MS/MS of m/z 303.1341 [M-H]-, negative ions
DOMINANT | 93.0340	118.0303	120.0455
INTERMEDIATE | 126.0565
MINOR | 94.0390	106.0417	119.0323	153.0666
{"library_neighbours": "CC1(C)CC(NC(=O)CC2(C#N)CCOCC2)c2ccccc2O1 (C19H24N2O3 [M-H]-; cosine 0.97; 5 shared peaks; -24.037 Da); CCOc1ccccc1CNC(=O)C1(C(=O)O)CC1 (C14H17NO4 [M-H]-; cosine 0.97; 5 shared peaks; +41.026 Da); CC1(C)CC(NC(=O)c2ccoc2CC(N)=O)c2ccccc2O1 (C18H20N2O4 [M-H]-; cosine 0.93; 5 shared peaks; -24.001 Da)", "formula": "C16H20N2O4", "fragments": "120.0455 C7H6NO-; 118.0303 C7H4NO-; 93.0340 C6H5O-", "groups": "carboxylic acid; amide; tertiary amine; benzene ring; pyrrolidine", "smiles": "O=C(CN1CCCC1C(=O)O)NC1CCOc2ccccc21", "instrument": "Bruker timsTOF Pro 2", "collision_energy": "60 eV", "ccs": "173.0"}
